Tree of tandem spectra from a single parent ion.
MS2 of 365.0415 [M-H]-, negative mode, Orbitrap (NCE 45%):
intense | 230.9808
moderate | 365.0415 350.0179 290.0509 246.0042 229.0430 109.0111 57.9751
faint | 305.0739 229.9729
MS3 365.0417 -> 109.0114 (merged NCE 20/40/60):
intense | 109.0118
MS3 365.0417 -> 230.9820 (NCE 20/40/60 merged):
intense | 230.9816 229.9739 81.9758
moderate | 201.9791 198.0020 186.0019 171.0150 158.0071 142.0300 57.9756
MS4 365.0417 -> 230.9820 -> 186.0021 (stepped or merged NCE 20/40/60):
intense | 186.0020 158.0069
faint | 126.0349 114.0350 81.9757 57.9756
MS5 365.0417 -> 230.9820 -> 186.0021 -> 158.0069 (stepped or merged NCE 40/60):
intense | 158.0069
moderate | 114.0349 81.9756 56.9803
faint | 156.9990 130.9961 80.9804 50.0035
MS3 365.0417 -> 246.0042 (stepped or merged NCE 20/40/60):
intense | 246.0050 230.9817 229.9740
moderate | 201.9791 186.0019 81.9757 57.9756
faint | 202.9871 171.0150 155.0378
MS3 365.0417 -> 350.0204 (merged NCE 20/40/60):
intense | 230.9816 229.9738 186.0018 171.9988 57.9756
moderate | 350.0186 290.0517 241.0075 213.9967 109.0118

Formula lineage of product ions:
C19H13N2O2S2- -(CH3)-> C18H10N2O2S2-
Which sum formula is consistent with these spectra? C19H14N2O2S2
Structure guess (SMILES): COc1ccc(-c2csc3[nH]c(=S)n(-c4ccccc4)c(=O)c23)cc1
